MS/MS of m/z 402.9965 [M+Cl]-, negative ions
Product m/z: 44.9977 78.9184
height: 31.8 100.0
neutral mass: 368.0273
formula: C17H13BrN4O
fragments: 78.9184 Br-
instrument: Orbitrap ID-X
collision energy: 60% (normalized)
